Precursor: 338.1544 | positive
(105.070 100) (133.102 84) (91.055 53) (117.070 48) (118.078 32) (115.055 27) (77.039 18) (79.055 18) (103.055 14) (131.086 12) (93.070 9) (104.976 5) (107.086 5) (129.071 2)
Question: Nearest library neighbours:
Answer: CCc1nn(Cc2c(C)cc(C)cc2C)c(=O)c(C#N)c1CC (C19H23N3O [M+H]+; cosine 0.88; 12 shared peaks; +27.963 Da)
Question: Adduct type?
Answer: [M+H]+
Question: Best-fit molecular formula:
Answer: C16H23N3O3S
Question: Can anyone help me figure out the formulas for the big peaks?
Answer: 133.102 C10H13+; 118.078 C9H10+; 117.070 C9H9+; 115.055 C9H7+; 77.039 C6H5+
Question: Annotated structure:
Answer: CCc1noc(CN(C)S(=O)(=O)c2c(C)c(C)cc(C)c2C)n1
Question: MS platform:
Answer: Bruker timsTOF Pro 2
Question: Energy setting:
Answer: 60 eV
Question: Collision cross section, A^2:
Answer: 177.4
